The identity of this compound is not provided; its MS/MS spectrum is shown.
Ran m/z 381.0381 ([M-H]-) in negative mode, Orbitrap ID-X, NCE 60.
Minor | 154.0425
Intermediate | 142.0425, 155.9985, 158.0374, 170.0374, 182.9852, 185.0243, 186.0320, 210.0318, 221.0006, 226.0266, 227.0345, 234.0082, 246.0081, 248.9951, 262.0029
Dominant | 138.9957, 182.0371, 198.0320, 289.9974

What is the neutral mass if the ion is [M-H]-? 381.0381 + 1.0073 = 382.0454 Da.
105 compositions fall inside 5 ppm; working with C17H15ClO8 (-0.4 ppm; RDBE 10).
Working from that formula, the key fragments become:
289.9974 C14H7ClO5-, loss of C3H7O3
262.0029 C13H7ClO4-, loss of C4H7O4
246.0081 C13H7ClO3-, loss of C4H7O5
182.9852 C8H4ClO3-, loss of C9H10O5
155.9985 C7H5ClO2-, loss of C10H9O6
138.9957 C7H4ClO-, loss of C10H10O7
Identified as COC(=O)c1cc(O)cc(OC)c1Oc1c(Cl)c(C)cc(O)c1C(=O)O (molecular formula C17H15ClO8).
